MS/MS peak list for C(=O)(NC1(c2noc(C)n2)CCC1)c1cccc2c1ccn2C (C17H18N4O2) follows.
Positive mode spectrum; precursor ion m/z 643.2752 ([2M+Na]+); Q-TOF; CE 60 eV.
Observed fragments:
Small: 130.066 [C9H8N+]
Medium: 249.101 [C14H14N2NaO+]; 305.102 [C15H14N4NaO2+]
Large: 158.061 [C10H8NO+]; 333.133 [C17H18N4NaO2+]
CCS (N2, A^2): 254.1
